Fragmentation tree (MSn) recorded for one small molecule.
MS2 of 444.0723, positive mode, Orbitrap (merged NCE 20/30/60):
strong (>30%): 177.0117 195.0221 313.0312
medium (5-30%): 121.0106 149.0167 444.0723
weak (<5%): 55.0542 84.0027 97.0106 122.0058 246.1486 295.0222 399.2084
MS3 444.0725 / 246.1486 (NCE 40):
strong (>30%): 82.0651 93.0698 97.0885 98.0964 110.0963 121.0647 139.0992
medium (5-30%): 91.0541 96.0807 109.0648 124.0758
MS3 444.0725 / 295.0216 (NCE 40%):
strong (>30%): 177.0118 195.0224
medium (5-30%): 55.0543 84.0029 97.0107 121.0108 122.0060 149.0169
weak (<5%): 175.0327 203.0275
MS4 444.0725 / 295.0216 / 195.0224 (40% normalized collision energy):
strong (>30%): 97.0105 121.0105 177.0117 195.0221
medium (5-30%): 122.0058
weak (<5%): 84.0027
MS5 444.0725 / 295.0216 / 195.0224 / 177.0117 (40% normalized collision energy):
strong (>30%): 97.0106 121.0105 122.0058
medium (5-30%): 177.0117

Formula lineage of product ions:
C17H22N3O5S3+, minus C5H11NO2S gives C12H11N2O3S2+, minus C4H4OS gives C8H7N2O2S+, minus H2O gives C8H5N2OS+
- Ion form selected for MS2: [M+H]+
- What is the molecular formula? C17H21N3O5S3
- Chemotaxonomic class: Carboxylic acids and derivatives / Carboxylic acid derivatives
- Can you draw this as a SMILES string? CN(C(=O)c1cc(-c2cccs2)n(C2CCS(=O)(=O)C2)n1)C1CCS(=O)(=O)C1
